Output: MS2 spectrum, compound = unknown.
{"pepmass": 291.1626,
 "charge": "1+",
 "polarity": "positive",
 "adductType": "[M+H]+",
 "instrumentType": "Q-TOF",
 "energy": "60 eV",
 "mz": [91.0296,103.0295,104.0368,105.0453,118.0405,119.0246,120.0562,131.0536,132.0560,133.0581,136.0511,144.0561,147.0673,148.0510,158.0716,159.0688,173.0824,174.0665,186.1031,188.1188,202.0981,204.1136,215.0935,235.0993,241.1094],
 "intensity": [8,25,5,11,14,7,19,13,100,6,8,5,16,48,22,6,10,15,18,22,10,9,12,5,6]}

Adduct [M+H]+ -> M = 291.1626 - 1.0073 = 290.1553 Da
The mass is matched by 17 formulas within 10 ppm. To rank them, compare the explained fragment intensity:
C15H19FN4O +3.6 ppm, 93%
C18H18N4 +7.5 ppm, 67%
C15H22N4S -4.1 ppm, 66%
C8H16F2N10 +8.9 ppm, 30%
C17H23ClN2 +1.2 ppm, 13%
m/z 148.0510 cannot arise from C18H18N4, but from C15H19FN4O it is readily C7H6N3O+.
Looks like C15H19FN4O is the answer: fragments fit, +3.6 ppm, RDBE 8.
How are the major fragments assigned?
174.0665 C9H8N3O+, loss of C6H12FN
158.0716 C9H8N3+, loss of C6H12FNO
148.0510 C7H6N3O+, loss of C8H14FN
120.0562 C6H6N3+, loss of C9H14FNO
103.0295 C6H3N2+, loss of C9H17FN2O
Taken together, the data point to CC(C)(F)c1nc(-c2ccc(N3CCCCC3)nc2)no1 (C15H19FN4O).
